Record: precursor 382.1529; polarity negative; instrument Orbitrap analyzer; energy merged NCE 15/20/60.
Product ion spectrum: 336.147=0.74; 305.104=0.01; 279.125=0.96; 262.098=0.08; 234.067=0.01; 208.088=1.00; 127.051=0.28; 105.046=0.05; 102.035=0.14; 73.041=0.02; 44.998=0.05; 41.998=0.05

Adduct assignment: [M+HCOO]-
What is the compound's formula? C18H19N5O2
Write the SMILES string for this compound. CNC(=O)NCCC(=O)Nc1ccc(-n2ncc3ccccc32)cc1
